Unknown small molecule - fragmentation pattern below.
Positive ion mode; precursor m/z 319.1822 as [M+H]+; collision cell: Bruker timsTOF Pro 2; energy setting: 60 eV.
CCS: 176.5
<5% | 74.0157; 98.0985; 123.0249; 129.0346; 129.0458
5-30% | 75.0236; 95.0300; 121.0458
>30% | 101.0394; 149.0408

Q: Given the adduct [M+H]+, what is the neutral mass? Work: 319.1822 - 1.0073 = 318.1749 Da.
Neutral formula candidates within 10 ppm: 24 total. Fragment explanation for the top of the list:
C11H23FN8S -0.4 ppm, 73%
C18H23FN2O2 +1.8 ppm, 99%
C15H24F2N2O3 -1.8 ppm, 99%
C8H24F2N8OS -4.0 ppm, 68%
C18H26N2OS -5.2 ppm, 92%
Tie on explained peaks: C18H23FN2O2 vs C15H24F2N2O3. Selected C18H23FN2O2 at +1.8 ppm, RDBE 8.
Observed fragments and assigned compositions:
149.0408 C9H6FO+, loss of C9H18N2O
121.0458 C8H6F+, loss of C10H18N2O2
Fragment-to-structure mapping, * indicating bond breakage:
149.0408 *Cc1cc2cc(F)ccc2o1
It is 1-(4-{[(5-fluoro-1-benzofuran-2-yl)methyl]amino}-3-methylpiperidin-1-yl)propan-1-one, C18H23FN2O2; SMILES string CC1CN(C(=O)CC)CCC1NCc1cc2cc(F)ccc2o1.
